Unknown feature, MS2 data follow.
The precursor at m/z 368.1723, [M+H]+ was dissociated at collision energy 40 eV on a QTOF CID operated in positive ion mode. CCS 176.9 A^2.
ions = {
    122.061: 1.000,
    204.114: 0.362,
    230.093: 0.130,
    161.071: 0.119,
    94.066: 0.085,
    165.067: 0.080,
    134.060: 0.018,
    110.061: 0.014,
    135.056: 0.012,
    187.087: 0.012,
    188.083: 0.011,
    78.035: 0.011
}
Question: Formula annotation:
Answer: C19H21N5O3
Question: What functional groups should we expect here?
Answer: methoxy; aniline nitrogen; urea; benzene ring; pyridine; piperazine
Question: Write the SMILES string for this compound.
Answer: COc1ccc(CNC(=O)N2CCN(c3nc4ccccc4o3)CC2)cn1
